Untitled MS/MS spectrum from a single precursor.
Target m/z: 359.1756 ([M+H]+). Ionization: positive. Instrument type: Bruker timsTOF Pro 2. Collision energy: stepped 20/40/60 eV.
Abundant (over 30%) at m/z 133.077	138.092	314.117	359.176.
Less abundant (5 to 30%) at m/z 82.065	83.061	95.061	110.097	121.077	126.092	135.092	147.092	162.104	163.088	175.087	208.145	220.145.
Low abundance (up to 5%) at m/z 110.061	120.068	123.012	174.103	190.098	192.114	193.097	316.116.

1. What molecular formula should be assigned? C15H26N4O4S
2. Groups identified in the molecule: lactam; methoxy; sulfonamide; imidazole
3. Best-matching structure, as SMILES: CCN1C(=O)CCC(CNS(=O)(=O)CCOC)C1c1nccn1C
